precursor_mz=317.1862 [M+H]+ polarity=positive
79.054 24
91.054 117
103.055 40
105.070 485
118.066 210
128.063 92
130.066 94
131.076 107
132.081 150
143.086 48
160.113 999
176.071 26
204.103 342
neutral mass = 316.1787
formula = C18H24N2O3
fragments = 204.103 C12H14NO2+; 160.113 C11H14N+; 105.070 C8H9+
smiles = O=C(NCC1CCC1)C(Cc1ccccc1)N1CCCOC1=O
instrument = Bruker timsTOF Pro 2
collision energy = 40 eV
ccs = 174.7
